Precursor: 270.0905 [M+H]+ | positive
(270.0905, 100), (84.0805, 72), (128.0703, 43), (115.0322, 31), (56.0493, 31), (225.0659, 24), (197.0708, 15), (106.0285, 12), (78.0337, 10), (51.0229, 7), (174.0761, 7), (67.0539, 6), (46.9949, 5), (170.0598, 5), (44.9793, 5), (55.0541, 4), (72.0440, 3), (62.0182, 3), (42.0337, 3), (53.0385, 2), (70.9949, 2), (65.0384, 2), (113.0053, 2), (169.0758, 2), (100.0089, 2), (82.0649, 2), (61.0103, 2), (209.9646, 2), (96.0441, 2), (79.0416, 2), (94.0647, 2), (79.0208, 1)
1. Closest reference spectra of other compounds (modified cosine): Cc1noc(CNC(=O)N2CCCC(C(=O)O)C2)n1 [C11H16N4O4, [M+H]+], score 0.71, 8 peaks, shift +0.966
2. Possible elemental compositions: C11H15N3O3S (-0.7 ppm), C14H11F4N (+1.7 ppm), C11H12F5NO (-2.5 ppm), C12H8FN7 (+2.6 ppm), C8H13F2N3O5 (+3.3 ppm); 13 CHNOPSFCl formulas within 5 ppm
3. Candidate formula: C11H15N3O3S
4. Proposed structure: CCc1nnsc1C(=O)N1CCCC(C(=O)O)C1
5. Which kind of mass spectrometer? Orbitrap ID-X, MSn scans merged into one pseudo-MS2
6. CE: merged NCE 20/40/45/60
